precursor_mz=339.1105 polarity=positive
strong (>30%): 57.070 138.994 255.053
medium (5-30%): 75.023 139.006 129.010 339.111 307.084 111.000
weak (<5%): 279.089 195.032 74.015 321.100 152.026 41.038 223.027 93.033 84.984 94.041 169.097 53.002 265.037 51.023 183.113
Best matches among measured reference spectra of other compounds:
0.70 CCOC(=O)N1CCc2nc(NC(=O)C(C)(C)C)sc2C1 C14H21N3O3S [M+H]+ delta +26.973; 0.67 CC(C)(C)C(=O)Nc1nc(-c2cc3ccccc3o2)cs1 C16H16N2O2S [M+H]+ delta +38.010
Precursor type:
[M+H]+
Write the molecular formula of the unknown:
C16H19ClN2O4
Annotate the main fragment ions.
307.084 C15H16ClN2O3+; 255.053 C11H12ClN2O3+; 138.994 C7H4ClO+; 75.023 C6H3+; 57.070 C4H9+
How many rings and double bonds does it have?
8
Connectivity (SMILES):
COC(=O)C1=NN(C(=O)c2cccc(Cl)c2)C(O)(C(C)(C)C)C1
Instrument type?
Orbitrap ID-X, MSn scans merged into one pseudo-MS2
CE:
merged NCE 15/20/40/60
